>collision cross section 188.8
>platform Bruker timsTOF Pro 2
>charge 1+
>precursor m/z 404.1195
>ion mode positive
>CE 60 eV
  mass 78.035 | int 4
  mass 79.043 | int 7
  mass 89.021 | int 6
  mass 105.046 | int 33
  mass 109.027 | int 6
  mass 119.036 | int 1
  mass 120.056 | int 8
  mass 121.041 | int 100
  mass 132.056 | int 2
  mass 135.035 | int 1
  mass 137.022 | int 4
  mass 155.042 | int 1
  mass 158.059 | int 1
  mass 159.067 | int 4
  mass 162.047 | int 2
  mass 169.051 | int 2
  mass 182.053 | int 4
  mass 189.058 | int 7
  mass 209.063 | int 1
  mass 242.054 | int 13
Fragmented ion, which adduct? [M+H]+
Formulas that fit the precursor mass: C11H24ClFN7O2PS (0.0 ppm), C26H14FN3O (+0.3 ppm), C16H12F3N9O (+1.3 ppm), C13H18F5N5O2S (+5.2 ppm), C13H16ClF2N9O2 (+9.6 ppm); 161 CHNOPSFCl formulas within 10 ppm
Suggest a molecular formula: C16H12F3N9O
Give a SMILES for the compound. FC(F)(F)C1(c2nc(-c3ccncc3)no2)CCN(c2nccn3nnnc23)C1
